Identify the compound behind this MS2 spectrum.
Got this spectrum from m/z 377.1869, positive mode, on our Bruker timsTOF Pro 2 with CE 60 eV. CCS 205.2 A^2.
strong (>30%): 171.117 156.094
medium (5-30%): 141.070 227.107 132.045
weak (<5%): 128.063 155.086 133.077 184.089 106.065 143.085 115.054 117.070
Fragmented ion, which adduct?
[M+H]+
Formula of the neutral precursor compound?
C23H24N2O3
Proposed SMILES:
CC(C)(C)c1ccc(-c2ccc(C(=O)Nc3ccccc3CC(N)=O)o2)cc1
